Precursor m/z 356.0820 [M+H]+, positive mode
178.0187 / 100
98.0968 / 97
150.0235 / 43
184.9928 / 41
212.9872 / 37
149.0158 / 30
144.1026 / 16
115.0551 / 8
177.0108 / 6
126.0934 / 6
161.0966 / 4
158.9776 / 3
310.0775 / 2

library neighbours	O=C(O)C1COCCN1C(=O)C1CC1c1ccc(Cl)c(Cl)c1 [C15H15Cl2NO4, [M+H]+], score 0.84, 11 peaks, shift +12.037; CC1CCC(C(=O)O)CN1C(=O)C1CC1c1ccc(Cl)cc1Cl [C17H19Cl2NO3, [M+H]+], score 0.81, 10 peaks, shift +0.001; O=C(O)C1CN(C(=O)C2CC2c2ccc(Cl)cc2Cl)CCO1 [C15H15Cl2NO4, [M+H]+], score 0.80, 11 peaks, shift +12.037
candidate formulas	C17H19Cl2NO3 (+1.5 ppm), C7H20Cl2FN7O2S (-3.7 ppm), C10H21ClF3N3OS2 (-5.5 ppm), C17H14N3O4P (+7.1 ppm); 116 CHNOPSFCl formulas within 10 ppm
formula	C17H19Cl2NO3
name	1-[2-(3,5-dichlorophenyl)cyclopropanecarbonyl]-3-methylpiperidine-3-carboxylic acid
smiles	c1c(Cl)cc(Cl)cc1C1CC1C(=O)N1CCCC(C)(C(=O)O)C1
instrument	Bruker timsTOF Pro 2
collision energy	40 eV
ccs	184.0
